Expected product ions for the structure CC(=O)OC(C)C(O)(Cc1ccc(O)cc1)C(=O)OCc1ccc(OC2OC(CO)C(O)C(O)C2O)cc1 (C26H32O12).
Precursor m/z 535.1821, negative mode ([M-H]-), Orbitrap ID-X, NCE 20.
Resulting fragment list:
59.0139/3|163.0766/20|267.0862/100
